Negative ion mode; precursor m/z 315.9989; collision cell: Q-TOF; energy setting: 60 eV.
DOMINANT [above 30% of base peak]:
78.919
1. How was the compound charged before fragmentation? [M-H]-
2. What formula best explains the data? C12H13BrFNO3
3. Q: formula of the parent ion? C12H12BrFNO3-
4. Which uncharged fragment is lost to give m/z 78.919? C12H12FNO3
5. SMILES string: O=C(OC)C(CC)NC(=O)c1ccc(F)c(Br)c1
